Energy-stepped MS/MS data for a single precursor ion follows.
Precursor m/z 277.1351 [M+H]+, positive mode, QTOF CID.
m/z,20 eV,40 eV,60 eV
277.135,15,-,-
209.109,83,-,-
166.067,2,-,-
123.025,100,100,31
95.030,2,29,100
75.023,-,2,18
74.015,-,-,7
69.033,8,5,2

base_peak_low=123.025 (C7H4FO+); base_peak_high=95.030 (C6H4F+)
Question: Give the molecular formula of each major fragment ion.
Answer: 209.109 C11H14FN2O+; 123.025 C7H4FO+; 95.030 C6H4F+; 75.023 C6H3+
Question: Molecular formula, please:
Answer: C15H17FN2O2
Question: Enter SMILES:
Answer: O=C(c1ccc(F)cc1)N1CCN(C(=O)C2CC2)CC1
